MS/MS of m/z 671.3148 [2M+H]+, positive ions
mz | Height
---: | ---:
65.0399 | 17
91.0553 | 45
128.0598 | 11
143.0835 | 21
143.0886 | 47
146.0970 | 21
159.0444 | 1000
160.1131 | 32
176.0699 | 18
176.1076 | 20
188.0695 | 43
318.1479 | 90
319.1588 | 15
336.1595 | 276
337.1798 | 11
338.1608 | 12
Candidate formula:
C21H21NO3
Assigned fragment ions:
336.1595 C21H22NO3+; 318.1479 C21H20NO2+; 188.0695 C11H10NO2+; 160.1131 C11H14N+; 159.0444 C10H7O2+; 91.0553 C7H7+
Write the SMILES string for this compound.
Cc1cccc2cc(C(=O)N3CCC(CO)(c4ccccc4)C3)oc12
Which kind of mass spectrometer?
Bruker timsTOF Pro 2
Which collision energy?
60 eV
